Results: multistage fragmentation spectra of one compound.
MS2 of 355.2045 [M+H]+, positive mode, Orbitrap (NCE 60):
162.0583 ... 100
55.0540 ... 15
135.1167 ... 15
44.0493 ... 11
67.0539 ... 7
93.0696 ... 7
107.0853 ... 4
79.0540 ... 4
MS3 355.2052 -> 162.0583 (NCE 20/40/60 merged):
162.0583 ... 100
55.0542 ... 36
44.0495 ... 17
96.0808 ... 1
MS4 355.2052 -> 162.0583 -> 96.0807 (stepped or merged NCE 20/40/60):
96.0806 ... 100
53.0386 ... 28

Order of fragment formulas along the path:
C18H31N2O3S+ -(C12H19NO)-> C6H12NO2S+ -(H2O2S)-> C6H10N+
FORMULA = C18H30N2O3S
SMILES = CN(CC(=O)N(C)C1C2CC3CC(C2)CC1C3)C1CCS(=O)(=O)C1
